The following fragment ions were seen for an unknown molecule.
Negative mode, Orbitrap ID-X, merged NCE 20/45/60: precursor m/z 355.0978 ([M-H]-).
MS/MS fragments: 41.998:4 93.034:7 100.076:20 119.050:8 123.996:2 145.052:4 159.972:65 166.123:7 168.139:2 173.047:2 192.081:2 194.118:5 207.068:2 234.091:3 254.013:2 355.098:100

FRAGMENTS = 194.118 C11H16NO2-; 166.123 C10H16NO-; 159.972 C6H4Cl2N-; 100.076 C5H10NO-; 93.034 C6H5O-; 41.998 CNO-
FORMULA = C17H22Cl2N2O2
RDBE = 7
SMILES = CC(C)(C)C(=O)N1CCC(C(=O)Nc2ccc(Cl)c(Cl)c2)CC1
NAME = N-(3,4-dichlorophenyl)-1-(2,2-dimethylpropanoyl)piperidine-4-carboxamide
